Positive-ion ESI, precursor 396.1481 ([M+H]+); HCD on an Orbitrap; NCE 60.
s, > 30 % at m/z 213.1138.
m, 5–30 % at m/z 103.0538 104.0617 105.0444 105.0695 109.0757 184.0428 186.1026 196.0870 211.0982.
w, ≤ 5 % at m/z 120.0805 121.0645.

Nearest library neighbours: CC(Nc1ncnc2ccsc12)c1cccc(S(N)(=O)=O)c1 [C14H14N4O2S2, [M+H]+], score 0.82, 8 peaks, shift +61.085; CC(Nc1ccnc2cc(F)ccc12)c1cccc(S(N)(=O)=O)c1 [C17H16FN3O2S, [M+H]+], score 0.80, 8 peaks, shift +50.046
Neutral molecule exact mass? 395.1416
What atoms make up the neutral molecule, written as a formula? C20H21N5O2S
Identify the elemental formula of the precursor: C20H22N5O2S+
Identify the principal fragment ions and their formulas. 196.0870 C12H10N3+; 184.0428 C8H10NO2S+; 105.0695 C8H9+; 104.0617 C8H8+; 103.0538 C8H7+
Connectivity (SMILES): CC(Nc1nc(-c2cccnc2)nc2c1CCC2)c1cccc(S(N)(=O)=O)c1
